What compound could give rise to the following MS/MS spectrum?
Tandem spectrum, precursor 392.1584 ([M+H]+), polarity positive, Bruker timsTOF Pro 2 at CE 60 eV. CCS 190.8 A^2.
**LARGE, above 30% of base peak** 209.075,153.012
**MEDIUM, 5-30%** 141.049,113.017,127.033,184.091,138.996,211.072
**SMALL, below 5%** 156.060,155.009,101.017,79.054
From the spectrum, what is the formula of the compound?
C18H25N5OS2
Which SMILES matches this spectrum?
CCC1CCc2nc(NC(=O)N3CCCN(c4nccs4)CC3)sc2C1
